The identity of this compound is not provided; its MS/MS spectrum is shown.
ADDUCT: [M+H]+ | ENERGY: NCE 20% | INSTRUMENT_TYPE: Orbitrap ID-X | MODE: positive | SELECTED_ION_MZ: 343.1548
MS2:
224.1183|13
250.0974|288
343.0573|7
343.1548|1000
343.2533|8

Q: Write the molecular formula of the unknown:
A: C21H18N4O
Q: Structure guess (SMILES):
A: Cc1ccn2cc(-c3cccc(NC(=O)Nc4ccccc4)c3)nc2c1
Q: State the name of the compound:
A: N-[3-(7-methylimidazo[1,2-a]pyridin-2-yl)phenyl]-N'-phenylurea
